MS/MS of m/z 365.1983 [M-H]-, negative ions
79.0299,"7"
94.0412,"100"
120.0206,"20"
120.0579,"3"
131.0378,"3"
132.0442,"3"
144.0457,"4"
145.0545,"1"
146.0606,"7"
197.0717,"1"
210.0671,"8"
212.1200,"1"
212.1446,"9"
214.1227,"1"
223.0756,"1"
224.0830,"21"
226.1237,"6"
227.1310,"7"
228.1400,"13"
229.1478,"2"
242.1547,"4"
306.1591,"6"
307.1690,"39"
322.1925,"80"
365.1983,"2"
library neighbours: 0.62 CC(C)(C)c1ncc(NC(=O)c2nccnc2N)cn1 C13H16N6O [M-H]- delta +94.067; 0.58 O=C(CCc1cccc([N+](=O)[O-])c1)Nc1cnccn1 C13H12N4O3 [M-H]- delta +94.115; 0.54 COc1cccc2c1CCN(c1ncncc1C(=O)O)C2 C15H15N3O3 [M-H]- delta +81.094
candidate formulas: C21H26N4O2 (0.0 ppm), C15H31ClN4O4 (+6.0 ppm), C9H23F5N10 (+7.8 ppm), C19H36Cl2O2 (-10.0 ppm); 40 CHNOPSFCl formulas within 10 ppm
formula: C21H26N4O2
rdbe: 11
groups: methoxy, urea, benzene ring, pyrimidine
smiles: C1CCC(C2Cc3ccc(OC)cc3CN2C(=O)Nc2ccncn2)CC1
name: 3-cyclohexyl-7-methoxy-N-(pyrimidin-4-yl)-1,2,3,4-tetrahydroisoquinoline-2-carboxamide
instrument: Bruker timsTOF Pro 2
collision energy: 40 eV
ccs: 199.8
